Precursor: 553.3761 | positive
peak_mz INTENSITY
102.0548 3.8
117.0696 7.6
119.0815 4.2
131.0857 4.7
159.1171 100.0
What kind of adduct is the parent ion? [2M+H]+
Formula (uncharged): C16H24N2O2
Fragmentation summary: 159.1171 C12H15+; 131.0857 C10H11+; 119.0815 C4H11N2O2+; 117.0696 C9H9+; 102.0548 C4H8NO2+
Enter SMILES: COC(CN)C(=O)NC(C)c1ccc2c(c1)CCCC2
Instrument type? Bruker timsTOF Pro 2
Energy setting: 60 eV
CCS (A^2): 228.9
